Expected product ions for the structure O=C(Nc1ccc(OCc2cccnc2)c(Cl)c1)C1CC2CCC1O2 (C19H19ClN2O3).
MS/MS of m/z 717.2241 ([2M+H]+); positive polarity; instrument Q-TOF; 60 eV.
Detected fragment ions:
<mz_array>92.052 93.059 199.087 359.116</mz_array>
<intensity_array>334 441 999 887</intensity_array>
<ann>"" "" "C12H11N2O+" "C19H20ClN2O3+"</ann>
Collision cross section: 246.8
